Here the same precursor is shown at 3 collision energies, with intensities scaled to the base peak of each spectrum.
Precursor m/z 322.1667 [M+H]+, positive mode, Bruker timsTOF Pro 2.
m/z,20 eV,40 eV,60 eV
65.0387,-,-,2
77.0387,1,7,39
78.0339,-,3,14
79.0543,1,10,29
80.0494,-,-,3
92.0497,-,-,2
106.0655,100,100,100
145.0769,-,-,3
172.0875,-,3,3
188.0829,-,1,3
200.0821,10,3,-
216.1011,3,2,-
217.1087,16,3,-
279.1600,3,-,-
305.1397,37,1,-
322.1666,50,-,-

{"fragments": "305.1397 C18H17N4O+; 217.1087 C11H13N4O+; 106.0655 C7H8N+; 78.0339 C5H4N+; 77.0387 C6H5+", "formula": "C18H19N5O", "smiles": "Cc1cnn(-c2ccc(C(N)=O)cc2NCc2cccnc2C)c1"}
